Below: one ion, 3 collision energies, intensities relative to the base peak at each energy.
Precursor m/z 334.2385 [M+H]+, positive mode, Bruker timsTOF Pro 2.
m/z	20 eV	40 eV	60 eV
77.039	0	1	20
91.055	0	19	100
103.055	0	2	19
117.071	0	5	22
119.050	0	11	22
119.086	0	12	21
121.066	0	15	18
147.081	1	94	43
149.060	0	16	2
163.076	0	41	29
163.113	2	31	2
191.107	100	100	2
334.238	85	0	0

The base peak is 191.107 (C12H15O2+) when the collision energy is low and 91.055 (C7H7+) when it is high.
Fragments	191.107 C12H15O2+; 163.113 C11H15O+; 163.076 C10H11O2+; 149.060 C9H9O2+; 147.081 C10H11O+; 121.066 C8H9O+; 119.086 C9H11+; 119.050 C8H7O+
Formula	C20H31NO3
Smiles	C1(C)Cc2cc(OCC)c(CN3CCC(CC)(CO)CC3)cc2O1
